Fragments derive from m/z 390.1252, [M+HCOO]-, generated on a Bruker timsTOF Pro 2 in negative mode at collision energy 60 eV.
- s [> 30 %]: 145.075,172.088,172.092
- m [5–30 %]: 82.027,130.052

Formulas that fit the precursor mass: C15H24ClN3O2S (-2.3 ppm), C12H27NO6S2 (-2.8 ppm), C10H18F3N5O5 (+2.9 ppm), C16H19N5O2S (+3.0 ppm); 66 CHNOPSFCl formulas within 10 ppm. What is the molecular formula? C16H19N5O2S. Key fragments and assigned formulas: 172.088 C10H10N3-. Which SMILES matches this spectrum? CCc1ccccc1-n1cnnc1SCC(=O)NC1CNC(=O)C1.
